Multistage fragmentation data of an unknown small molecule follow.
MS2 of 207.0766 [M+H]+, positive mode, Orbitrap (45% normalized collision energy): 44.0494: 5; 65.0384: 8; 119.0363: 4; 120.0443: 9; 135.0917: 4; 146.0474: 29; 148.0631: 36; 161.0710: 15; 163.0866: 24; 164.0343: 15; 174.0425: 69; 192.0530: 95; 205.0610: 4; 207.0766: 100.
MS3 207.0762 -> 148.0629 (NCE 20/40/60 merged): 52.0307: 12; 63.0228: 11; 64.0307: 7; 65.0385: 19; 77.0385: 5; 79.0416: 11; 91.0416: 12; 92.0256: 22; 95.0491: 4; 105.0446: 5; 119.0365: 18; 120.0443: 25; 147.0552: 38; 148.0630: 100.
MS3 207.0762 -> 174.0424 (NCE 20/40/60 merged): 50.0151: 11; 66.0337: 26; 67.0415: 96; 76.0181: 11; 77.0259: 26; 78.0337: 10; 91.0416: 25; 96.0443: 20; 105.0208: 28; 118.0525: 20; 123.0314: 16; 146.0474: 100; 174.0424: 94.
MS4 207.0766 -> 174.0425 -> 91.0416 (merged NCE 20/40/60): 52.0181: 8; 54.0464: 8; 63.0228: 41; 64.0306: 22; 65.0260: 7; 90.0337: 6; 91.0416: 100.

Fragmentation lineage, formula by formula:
C10H11N2O3+ -(C2H3O2)-> C8H8N2O+
C10H11N2O3+ -(CH5O)-> C9H6N2O2+ -(C3HNO2)-> C6H5N+
{"formula": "C10H10N2O3", "smiles": "CN(C)c1nc2cccc(C(=O)O)c2o1"}
